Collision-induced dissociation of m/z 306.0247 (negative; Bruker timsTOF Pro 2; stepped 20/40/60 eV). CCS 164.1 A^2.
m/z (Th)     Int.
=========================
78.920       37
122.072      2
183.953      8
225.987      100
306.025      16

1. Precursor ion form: [M-H]-
2. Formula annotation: C13H14BrN3O
3. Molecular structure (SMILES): Brc1ccc2c(c1)CN(Cc1c[nH]cn1)CCO2
